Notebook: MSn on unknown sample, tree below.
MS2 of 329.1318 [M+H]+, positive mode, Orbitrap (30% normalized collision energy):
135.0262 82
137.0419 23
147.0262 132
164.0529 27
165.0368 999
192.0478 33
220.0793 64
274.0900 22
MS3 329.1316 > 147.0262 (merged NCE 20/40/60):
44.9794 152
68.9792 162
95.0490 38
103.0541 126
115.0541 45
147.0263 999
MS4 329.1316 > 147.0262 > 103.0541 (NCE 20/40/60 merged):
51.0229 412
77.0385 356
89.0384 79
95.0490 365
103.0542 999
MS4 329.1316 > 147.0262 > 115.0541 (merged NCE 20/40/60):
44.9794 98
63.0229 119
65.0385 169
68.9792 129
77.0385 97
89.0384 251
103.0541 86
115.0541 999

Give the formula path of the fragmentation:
C18H21N2O2S+ -(C9H14N2O2)-> C9H7S+ -(CS)-> C8H7+
C18H21N2O2S+ -(C9H14N2O2)-> C9H7S+ -(S)-> C9H7+
Best-fit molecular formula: C18H20N2O2S
Molecular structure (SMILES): CCSc1ccccc1C(=O)N1CC(Oc2ccnc(C)c2)C1
What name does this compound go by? 4-({1-[2-(ethylsulfanyl)benzoyl]azetidin-3-yl}oxy)-2-methylpyridine
